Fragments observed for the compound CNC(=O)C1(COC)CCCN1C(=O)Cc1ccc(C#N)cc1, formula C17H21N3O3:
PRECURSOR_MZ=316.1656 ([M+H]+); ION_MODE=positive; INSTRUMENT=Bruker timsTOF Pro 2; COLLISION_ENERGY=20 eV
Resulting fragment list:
114.092 100
173.129 7
257.129 79
284.140 54
285.135 14
